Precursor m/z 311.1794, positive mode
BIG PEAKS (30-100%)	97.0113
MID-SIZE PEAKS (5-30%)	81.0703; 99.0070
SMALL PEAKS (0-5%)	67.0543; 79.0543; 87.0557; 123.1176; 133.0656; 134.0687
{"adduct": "[M+H]+", "candidate_formulas": "C16H23F5 (+0.4 ppm), C16H26N2O2S (+2.0 ppm), C13H30N2O2S2 (-8.9 ppm); 26 CHNOPSFCl formulas within 10 ppm", "formula": "C16H26N2O2S", "smiles": "CC(CO)(NCC(=O)NCc1cccs1)C1CCCCC1", "instrument": "Bruker timsTOF Pro 2", "collision_energy": "40 eV", "ccs": "179.8"}
